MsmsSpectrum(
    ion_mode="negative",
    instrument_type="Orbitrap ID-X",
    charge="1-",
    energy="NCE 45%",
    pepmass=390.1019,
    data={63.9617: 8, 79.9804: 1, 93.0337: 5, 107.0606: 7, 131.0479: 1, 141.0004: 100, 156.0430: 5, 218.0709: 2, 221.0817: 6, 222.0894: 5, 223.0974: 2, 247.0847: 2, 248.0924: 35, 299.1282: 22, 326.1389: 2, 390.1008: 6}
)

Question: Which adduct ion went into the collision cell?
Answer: [M-H]-
Question: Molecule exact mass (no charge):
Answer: 391.1103
Question: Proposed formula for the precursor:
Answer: C20H16N5O2S-
Question: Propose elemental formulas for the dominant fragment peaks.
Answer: 248.0924 C14H10N5-, 156.0430 C8H4N4-, 107.0606 C6H7N2-, 63.9617 O2S-
Question: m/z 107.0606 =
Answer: C6H7N2-
Question: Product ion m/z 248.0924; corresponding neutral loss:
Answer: C6H6O2S
Question: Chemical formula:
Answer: C20H17N5O2S
Question: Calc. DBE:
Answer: 15
Question: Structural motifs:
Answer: aniline nitrogen; sulfonamide; benzene ring
Question: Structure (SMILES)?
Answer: c1cc(N)ccc1Nc1nc2ccccc2nc1NS(=O)(=O)c1ccccc1
